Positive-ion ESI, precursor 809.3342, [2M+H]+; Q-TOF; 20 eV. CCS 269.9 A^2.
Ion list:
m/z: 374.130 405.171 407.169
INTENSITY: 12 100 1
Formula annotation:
C18H24N6O3S
